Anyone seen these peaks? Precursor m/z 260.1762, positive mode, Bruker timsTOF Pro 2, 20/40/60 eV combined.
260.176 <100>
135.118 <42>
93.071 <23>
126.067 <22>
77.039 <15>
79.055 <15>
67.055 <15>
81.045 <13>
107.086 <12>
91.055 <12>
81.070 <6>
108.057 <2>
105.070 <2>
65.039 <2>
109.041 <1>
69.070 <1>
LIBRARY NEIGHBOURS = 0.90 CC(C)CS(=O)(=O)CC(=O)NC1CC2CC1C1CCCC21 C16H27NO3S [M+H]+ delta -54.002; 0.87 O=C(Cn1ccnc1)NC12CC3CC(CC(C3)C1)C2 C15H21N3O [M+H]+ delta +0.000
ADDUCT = [M+H]+
CANDIDATE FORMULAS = C15H21N3O (+1.8 ppm), C13H26NO2P (-4.6 ppm), C14H26ClNO (-5.3 ppm); 6 CHNOPSFCl formulas within 10 ppm
FORMULA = C15H21N3O
FRAGMENTS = 135.118 C10H15+; 126.067 C5H8N3O+; 107.086 C8H11+; 93.071 C7H9+; 81.045 C4H5N2+; 79.055 C6H7+; 77.039 C6H5+; 67.055 C5H7+
SMILES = O=C(Cn1cccn1)NC1CC2CC1C1CCCC21
